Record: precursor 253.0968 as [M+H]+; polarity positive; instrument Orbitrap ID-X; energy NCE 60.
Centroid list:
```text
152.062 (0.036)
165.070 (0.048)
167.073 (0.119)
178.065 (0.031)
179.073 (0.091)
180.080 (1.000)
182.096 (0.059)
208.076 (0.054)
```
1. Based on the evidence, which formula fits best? C15H12N2O2
2. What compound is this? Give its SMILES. N1(C(N)=O)c2ccccc2CC(=O)c2ccccc21
3. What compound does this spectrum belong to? Oxcarbazepine
